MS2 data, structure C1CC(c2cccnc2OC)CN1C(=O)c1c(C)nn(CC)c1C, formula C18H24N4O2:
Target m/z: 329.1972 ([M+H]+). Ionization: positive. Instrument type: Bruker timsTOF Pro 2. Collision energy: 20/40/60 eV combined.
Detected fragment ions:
Product m/z: 92.0499,103.0548,108.0450,118.0655,120.0447,122.0565,123.0558,128.0503,130.0657,134.0608,146.0606,147.0681,151.0871,162.0919,205.0980,329.1979
Int.: 4,4,4,8,2,8,56,3,11,3,17,13,100,19,15,86
